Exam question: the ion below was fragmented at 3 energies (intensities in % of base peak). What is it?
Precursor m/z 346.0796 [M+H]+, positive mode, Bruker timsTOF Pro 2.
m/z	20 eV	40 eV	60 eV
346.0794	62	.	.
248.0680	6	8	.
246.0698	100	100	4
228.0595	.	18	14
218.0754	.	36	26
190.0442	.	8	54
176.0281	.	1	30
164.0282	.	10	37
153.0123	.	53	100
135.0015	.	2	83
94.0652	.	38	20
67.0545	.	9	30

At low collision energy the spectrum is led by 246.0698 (C12H12N3OS+); at high energy, 153.0123 (C6H5N2OS+) takes over.
{"fragments": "246.0698 C12H12N3OS+; 228.0595 C12H10N3S+; 218.0754 C11H12N3S+; 190.0442 C9H8N3S+; 176.0281 C8H6N3S+; 164.0282 C7H6N3S+; 153.0123 C6H5N2OS+; 135.0015 C6H3N2S+", "formula": "C15H15N5OS2", "smiles": "O=C(Nc1nccs1)C1CCCN(c2ncnc3sccc23)C1"}
